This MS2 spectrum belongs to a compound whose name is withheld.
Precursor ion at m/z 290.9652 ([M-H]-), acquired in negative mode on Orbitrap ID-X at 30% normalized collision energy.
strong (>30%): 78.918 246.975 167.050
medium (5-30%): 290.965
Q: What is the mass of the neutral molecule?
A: 291.9735
Q: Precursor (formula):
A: C13H8BrO3-
Q: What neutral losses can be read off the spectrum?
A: CO2 (carbon dioxide) to 246.975
Q: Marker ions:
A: 78.918 = bromide
Q: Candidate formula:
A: C13H9BrO3
Q: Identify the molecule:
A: 3-Bromo-5-phenylsalicylic acid
Q: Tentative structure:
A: O=C(O)c1cc(-c2ccccc2)cc(Br)c1O
